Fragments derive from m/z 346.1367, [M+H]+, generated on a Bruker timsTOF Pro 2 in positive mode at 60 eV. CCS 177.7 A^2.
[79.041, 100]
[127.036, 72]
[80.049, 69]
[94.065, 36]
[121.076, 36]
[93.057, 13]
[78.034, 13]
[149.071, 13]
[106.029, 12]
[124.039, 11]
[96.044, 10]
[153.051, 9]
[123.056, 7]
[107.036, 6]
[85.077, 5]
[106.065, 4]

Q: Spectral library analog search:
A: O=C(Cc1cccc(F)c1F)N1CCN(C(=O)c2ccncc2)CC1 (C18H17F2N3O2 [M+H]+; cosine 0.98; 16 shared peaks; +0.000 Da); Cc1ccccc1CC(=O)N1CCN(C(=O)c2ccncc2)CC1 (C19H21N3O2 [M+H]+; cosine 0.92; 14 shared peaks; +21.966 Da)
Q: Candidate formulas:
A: C9H19F3N7O2P (+1.2 ppm), C18H17F2N3O2 (+1.6 ppm), C11H24ClN3O7 (-2.5 ppm), C14H26Cl2FNO3 (+5.9 ppm); 66 CHNOPSFCl formulas within 10 ppm
Q: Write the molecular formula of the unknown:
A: C18H17F2N3O2
Q: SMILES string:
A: c1(F)cc(F)ccc1CC(=O)N1CCN(C(=O)c2ccncc2)CC1
